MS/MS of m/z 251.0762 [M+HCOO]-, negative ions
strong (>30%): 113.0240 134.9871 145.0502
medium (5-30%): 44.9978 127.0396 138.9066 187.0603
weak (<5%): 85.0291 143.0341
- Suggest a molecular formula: C8H14O6
- IHD? 2
- Instrument: Orbitrap ID-X
- Collision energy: NCE 20
